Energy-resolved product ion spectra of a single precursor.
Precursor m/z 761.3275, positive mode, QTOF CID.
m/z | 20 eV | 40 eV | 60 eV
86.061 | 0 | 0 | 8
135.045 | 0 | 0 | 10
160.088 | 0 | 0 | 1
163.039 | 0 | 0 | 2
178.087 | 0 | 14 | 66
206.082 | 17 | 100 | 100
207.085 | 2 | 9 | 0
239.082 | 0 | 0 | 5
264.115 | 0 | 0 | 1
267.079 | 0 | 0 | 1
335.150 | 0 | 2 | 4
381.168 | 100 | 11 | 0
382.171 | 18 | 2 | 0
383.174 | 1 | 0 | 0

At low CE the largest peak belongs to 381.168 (C19H21N6O3+); by high CE, 206.082 (C11H12NO3+) is largest.
1. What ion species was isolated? [2M+H]+
2. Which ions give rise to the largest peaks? 381.168 C19H21N6O3+; 206.082 C11H12NO3+; 178.087 C10H12NO2+
3. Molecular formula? C19H20N6O3
4. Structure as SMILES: Cc1nnnn1-c1cccc(NC(=O)c2ccccc2OCC(=O)N(C)C)c1
